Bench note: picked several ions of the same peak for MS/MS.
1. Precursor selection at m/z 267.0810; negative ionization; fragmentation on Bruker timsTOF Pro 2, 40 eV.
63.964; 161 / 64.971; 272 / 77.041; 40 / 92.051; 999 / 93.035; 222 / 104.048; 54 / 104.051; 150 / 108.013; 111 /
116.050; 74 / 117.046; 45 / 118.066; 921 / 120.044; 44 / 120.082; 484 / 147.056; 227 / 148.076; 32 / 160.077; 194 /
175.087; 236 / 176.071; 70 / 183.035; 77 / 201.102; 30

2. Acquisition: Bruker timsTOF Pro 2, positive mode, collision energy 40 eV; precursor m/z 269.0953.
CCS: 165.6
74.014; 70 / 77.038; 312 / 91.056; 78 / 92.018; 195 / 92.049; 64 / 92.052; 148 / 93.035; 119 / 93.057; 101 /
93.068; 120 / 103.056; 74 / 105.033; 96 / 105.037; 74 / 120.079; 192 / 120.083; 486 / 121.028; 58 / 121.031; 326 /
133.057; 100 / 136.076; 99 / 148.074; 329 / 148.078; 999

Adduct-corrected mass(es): 268.0883 from 267.0810 as [M-H]-, 268.0880 from 269.0953 as [M+H]+.
1. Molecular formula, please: C12H16N2O3S
2. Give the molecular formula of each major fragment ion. from the [M+H]+ precursor, 120.079 C8H10N+, 105.033 C7H5O+, 93.057 C6H7N+, 92.018 C2H6NOS+, 77.038 C6H5+
3. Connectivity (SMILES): CCNS(=O)(=O)c1ccc(C(=O)NC2CC2)cc1
